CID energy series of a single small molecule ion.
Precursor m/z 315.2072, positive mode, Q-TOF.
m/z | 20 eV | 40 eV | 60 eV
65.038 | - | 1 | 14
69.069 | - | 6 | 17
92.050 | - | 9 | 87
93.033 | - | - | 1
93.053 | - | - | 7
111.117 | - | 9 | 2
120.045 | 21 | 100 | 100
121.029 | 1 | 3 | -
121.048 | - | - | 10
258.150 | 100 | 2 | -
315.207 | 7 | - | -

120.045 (C7H6NO+) becomes the base peak at high energy, while 258.150 (C16H20NO2+) holds that role at low energy.
Question: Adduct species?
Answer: [M+H]+
Question: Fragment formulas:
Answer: 258.150 C16H20NO2+, 120.045 C7H6NO+, 92.050 C6H6N+, 69.069 C5H9+, 65.038 C5H5+
Question: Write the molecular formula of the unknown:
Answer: C19H26N2O2
Question: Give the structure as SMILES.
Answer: c1(C(=O)NC2CC2)ccc(NC(=O)C2CCCC(C)(C)C2)cc1
